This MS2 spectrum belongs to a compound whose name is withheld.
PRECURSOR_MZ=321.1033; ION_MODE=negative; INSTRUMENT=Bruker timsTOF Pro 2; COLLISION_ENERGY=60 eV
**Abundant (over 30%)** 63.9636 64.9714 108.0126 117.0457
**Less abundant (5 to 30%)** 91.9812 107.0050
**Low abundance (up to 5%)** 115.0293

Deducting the [M-H]- adduct from the precursor gives 321.1033 + 1.0073 = 322.1106 Da.
10 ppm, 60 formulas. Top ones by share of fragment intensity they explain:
C11H19FN4O4S -1.6 ppm, 99%
C14H18N4O3S +1.9 ppm, 100%
C12H23N2O4PS -3.2 ppm, 99%
C13H23ClN2O3S -3.8 ppm, 83%
C8H20F2N4O5S -5.2 ppm, 81%
The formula C14H18N4O3S best accounts for the observed fragments, at +1.9 ppm and RDBE 8.
Here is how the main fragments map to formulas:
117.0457 C7H5N2-, loss of C7H12N2O3S
108.0126 C2H6NO2S-, loss of C12H11N3O
91.9812 CH2NO2S-, loss of C13H15N3O
64.9714 HO2S-, loss of C14H16N4O
63.9636 O2S-, loss of C14H17N4O
Annotation: CCNS(=O)(=O)C1CCN(C(=O)c2cnn3ccccc23)C1, C14H18N4O3S
The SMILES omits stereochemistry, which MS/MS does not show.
